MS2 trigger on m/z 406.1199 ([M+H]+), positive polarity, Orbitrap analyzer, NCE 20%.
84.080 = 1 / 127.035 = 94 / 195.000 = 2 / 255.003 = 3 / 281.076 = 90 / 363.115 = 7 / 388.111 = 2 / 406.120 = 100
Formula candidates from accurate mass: C12H20ClF4N7S (+0.2 ppm), C15H30ClFNO2PS2 (-0.5 ppm), C13H26F2N3O3PS2 (+1.2 ppm), C19H17F2N3O5 (-2.5 ppm), C12H22F3N5O3S2 (+2.5 ppm); 88 CHNOPSFCl formulas within 5 ppm. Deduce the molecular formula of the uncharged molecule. C19H17F2N3O5. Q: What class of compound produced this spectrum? Pyridines and derivatives / Pyridinecarboxylic acids and derivatives. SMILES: c12c(O)c(=O)c(C(=O)NCc3ccc(F)cc3F)cn1CC1OCC(C)N1C2=O. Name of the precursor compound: Cabotegravir.
